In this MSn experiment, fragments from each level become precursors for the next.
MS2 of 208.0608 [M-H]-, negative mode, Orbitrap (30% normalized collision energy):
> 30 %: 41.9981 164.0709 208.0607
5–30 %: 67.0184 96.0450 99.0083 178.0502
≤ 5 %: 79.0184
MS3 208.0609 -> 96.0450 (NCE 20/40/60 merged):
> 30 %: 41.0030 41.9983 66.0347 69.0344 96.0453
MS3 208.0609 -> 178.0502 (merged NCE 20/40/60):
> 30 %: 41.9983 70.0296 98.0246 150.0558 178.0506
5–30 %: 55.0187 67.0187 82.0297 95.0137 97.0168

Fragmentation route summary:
C10H10NO4- -(C5H4O3)-> C5H6NO-
C10H10NO4- -(CH2O)-> C9H8NO3-
Question: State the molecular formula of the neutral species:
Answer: C10H11NO4
Question: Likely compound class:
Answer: Organoheterocyclic compounds > Pyrrolidines
Question: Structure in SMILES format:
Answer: O=C(O)C1CC(=O)N(Cc2ccco2)C1
